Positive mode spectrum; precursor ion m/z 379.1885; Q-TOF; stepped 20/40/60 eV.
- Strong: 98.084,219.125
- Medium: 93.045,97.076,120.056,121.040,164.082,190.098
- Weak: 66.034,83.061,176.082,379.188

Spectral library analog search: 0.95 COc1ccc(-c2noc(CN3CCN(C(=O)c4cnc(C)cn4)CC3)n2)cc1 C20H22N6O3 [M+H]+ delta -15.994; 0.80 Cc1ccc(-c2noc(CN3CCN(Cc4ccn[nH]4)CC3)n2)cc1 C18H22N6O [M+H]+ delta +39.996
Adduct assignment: [M+H]+
Exact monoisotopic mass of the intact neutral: 378.1804
Which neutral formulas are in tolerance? C13H28F2N2O8 (-0.4 ppm), C9H25ClF2N10O2 (-1.7 ppm), C20H22N6O2 (+2.1 ppm); 80 CHNOPSFCl formulas within 10 ppm
MolecularFormula: C20H22N6O2
How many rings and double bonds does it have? 13
Give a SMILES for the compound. c1cc(C)ccc1-c1noc(CN2CCN(C(=O)c3cnc(C)cn3)CC2)n1
